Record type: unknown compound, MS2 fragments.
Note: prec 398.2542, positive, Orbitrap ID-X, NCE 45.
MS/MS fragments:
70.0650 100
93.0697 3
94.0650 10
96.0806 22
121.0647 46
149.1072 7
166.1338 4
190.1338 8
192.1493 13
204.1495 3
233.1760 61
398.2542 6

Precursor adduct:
[M+H]+
Uncharged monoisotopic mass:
397.2478
Formula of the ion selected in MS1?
C22H32N5O2+
Fragment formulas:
233.1760 C13H21N4+; 121.0647 C8H9O+; 70.0650 C4H8N+
m/z 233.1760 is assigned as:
C13H21N4+
For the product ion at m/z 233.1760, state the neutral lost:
C9H11NO2
Neutral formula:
C22H31N5O2
Hydrogen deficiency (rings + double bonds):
10
Which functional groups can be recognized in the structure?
amide, methoxy, secondary amine, tertiary amine, benzene ring, piperidine, imidazole
Structure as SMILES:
COc1ccccc1CNC(=O)CN1CCC(c2nc(C)n3c2CNCC3)CC1
